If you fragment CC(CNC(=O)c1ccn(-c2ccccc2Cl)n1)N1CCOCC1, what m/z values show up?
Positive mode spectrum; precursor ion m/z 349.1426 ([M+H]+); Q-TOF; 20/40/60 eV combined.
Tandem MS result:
> 30 %: 205.0168 [C10H6ClN2O+] 262.0752 [C13H13ClN3O+] 349.1430 [C17H22ClN4O2+]
5–30 %: 142.0532 [C9H6N2+]
≤ 5 %: 128.1073 [C7H14NO+] 141.0454 [C9H5N2+] 204.0327 [C10H7ClN3+]
Ion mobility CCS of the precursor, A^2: 184.6
